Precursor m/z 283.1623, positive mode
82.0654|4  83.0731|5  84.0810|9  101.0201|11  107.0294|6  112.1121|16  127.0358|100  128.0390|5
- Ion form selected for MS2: [M+H]+
- Neutral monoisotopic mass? 282.1544
- Molecular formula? C15H20F2N2O
- Molecular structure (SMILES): c1cc(CC(=O)N2CCCC(C(C)N)C2)cc(F)c1F
- State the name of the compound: 1-[3-(1-aminoethyl)piperidin-1-yl]-2-(3,4-difluorophenyl)ethan-1-one
- Which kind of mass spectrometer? Bruker timsTOF Pro 2
- Energy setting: 60 eV
- CCS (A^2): 163.0
